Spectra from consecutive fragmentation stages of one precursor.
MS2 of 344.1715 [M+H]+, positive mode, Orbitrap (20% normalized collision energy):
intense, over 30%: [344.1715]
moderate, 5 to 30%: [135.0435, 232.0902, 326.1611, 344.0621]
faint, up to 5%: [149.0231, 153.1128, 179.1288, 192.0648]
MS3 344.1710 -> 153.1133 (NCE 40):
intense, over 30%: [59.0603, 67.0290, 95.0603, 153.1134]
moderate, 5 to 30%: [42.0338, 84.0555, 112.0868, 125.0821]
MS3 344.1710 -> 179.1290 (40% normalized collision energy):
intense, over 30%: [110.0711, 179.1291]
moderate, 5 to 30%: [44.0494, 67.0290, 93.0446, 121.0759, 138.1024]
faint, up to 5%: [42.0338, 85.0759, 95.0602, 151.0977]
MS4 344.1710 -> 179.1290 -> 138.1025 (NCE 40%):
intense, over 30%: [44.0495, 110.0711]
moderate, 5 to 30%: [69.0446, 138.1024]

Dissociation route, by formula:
C17H22N5O3+ -(C10H9NO3)-> C7H13N4+
C17H22N5O3+ -(C8H7NO3)-> C9H15N4+ -(C2H3N)-> C7H12N3+
What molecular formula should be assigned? C17H21N5O3
Translate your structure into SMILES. CCNc1cc(NCCNC(=O)c2ccc3c(c2)OCO3)nc(C)n1
